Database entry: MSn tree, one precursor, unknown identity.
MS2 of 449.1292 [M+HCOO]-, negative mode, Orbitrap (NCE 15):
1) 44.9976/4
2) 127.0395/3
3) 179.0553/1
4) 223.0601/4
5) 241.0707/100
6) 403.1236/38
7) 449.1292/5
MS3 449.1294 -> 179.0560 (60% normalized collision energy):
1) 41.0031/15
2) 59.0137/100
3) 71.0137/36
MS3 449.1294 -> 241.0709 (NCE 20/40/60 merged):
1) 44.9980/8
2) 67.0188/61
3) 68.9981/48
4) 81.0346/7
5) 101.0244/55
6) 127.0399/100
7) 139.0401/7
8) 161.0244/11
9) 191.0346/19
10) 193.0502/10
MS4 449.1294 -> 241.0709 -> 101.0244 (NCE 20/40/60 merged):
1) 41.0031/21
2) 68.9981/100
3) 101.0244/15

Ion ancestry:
C18H25O13- -(C12H14O7)-> C6H11O6-
C18H25O13- -(C7H12O7)-> C11H13O6- -(C7H8O3)-> C4H5O3-
Q: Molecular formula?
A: C17H24O11
Q: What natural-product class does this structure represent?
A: Terpenoids; Monoterpenoids
Q: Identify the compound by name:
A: Gardenoside
Q: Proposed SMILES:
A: COC(=O)C1=COC(OC2OC(CO)C(O)C(O)C2O)C2C1C=CC2(O)CO
